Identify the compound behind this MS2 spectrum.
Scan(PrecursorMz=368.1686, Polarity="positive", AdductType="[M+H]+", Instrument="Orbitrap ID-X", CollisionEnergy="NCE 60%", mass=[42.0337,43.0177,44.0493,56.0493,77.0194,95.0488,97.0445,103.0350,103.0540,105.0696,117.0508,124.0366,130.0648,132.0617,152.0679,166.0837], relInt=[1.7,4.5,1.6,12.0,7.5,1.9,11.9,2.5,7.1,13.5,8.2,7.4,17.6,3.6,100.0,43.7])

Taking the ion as [M+H]+, the neutral mass is 368.1686 - 1.0073 = 367.1613 Da.
How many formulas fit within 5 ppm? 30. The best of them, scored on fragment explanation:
C16H24F3NO5 +1.8 ppm, 90%
C17H20F3N5O -1.8 ppm, 100%
C12H23F2N7O2S +3.1 ppm, 93%
C14H21F4N5O2 -4.9 ppm, 93%
Fragment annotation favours C17H20F3N5O, with a -1.8 ppm error and RDBE of 9.
Observed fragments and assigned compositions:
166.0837 C7H11F3N+, loss of C10H10N4O
152.0679 C6H9F3N+, loss of C11H12N4O
124.0366 C4H5F3N+, loss of C13H16N4O
117.0508 C6H7F2+, loss of C11H14FN5O
105.0696 C8H9+, loss of C9H12F3N5O
103.0540 C8H7+, loss of C9H14F3N5O
97.0445 C6H6F+, loss of C11H15F2N5O
77.0194 C3H3F2+, loss of C14H18FN5O
56.0493 C3H6N+, loss of C14H15F3N4O
Portions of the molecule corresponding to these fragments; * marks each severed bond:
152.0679 *N1CCCC(C(F)(F)F)C1
105.0696 *Cc1ccc(C)cc1
103.0540 *Cc1ccc(C)cc1
We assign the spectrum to 2-{5-[(4-methylphenyl)methyl]-2H-1,2,3,4-tetrazol-2-yl}-1-[3-(trifluoromethyl)piperidin-1-yl]ethan-1-one, formula C17H20F3N5O, SMILES Cc1ccc(Cc2nnn(CC(=O)N3CCCC(C(F)(F)F)C3)n2)cc1.
Note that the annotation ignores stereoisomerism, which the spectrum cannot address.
